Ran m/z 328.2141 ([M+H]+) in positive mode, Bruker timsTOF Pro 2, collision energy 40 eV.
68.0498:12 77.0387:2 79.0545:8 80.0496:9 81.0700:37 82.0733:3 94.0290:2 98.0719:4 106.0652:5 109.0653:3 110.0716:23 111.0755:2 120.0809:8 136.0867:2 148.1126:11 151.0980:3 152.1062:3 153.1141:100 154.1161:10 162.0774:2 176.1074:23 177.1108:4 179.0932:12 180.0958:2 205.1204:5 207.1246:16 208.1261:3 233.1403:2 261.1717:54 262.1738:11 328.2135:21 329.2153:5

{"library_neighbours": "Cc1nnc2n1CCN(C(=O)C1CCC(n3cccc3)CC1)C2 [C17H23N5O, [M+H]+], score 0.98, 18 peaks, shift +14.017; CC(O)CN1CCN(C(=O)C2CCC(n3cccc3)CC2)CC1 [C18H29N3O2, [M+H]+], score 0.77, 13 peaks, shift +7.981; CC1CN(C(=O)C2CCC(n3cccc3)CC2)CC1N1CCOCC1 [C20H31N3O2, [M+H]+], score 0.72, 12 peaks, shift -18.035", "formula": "C18H25N5O", "precursor_ion": "C18H26N5O+", "fragments": "261.1717 C14H21N4O+, 153.1141 C7H13N4+, 81.0700 C6H9+", "smiles": "CCc1nnc2n1CCN(C(=O)C1CCC(n3cccc3)CC1)C2", "name": "1-(4-{3-ethyl-5H,6H,7H,8H-[1,2,4]triazolo[4,3-a]pyrazine-7-carbonyl}cyclohexyl)-1H-pyrrole"}
